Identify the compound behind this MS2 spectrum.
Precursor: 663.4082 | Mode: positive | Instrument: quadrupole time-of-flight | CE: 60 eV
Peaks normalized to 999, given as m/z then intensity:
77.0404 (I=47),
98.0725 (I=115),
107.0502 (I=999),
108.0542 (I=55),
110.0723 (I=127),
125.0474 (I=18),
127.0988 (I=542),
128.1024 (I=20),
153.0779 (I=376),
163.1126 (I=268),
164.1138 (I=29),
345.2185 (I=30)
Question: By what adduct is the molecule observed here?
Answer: [2M+H]+
Question: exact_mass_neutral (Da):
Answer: 331.2008
Question: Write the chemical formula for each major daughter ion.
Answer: 163.1126 C11H15O+, 153.0779 C6H9N4O+, 127.0988 C5H11N4+, 110.0723 C5H8N3+, 107.0502 C7H7O+, 98.0725 C4H8N3+, 77.0404 C6H5+
Question: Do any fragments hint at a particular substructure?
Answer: 107.0502 = hydroxybenzyl, 77.0404 = phenyl
Question: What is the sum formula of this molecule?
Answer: C17H25N5O2
Question: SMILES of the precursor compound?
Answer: CCn1cnnc1CNC(=O)NCc1ccc(OCC(C)C)cc1
